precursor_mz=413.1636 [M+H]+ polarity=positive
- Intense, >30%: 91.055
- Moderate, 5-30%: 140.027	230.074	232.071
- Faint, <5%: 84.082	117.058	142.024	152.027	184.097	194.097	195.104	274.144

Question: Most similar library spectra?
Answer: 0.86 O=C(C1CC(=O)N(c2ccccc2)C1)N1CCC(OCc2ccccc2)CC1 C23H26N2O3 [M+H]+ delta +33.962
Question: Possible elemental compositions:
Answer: C23H25ClN2O3 (+2.3 ppm), C17H20N10OS (+5.1 ppm), C11H25FN10O2S2 (-5.9 ppm); 160 CHNOPSFCl formulas within 10 ppm
Question: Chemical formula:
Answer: C23H25ClN2O3
Question: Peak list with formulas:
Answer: 140.027 C7H7ClN+, 91.055 C7H7+, 84.082 C5H10N+
Question: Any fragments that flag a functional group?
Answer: 91.055 = benzyl/tropylium, 84.082 = tetrahydropyridinium (piperidine type)
Question: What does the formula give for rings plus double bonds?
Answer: 12
Question: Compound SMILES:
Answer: Clc1cccc(N2CC(C(=O)N3CCC(OCc4ccccc4)CC3)CC2=O)c1
Question: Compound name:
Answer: 4-[4-(benzyloxy)piperidine-1-carbonyl]-1-(3-chlorophenyl)pyrrolidin-2-one
Question: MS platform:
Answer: Bruker timsTOF Pro 2
Question: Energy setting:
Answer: 40 eV
Question: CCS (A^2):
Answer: 194.9
